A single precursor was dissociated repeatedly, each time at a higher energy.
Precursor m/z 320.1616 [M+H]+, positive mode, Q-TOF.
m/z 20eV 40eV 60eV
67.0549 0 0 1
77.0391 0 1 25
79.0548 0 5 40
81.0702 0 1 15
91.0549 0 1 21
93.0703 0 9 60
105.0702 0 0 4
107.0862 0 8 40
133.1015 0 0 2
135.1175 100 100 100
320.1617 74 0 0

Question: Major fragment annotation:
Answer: 135.1175 C10H15+, 107.0862 C8H11+, 93.0703 C7H9+, 81.0702 C6H9+, 79.0548 C6H7+
Question: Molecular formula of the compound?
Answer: C16H21N3O4
Question: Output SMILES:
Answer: COc1c(C(=O)NC2C3CC4CC(C3)CC2C4)[nH]c(=O)[nH]c1=O
